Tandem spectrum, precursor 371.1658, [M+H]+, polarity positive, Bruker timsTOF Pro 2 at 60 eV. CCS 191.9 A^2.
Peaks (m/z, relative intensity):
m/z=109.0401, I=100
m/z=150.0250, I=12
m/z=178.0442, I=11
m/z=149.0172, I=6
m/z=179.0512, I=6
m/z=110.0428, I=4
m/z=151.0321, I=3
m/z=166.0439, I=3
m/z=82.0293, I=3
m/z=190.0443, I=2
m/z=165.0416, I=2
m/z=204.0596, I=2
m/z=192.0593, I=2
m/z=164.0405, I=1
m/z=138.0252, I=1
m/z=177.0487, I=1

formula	C18H22N6OS
smiles	Cc1csc2ncnc(N3CCC(CNC(=O)c4cnn(C)c4)CC3)c12
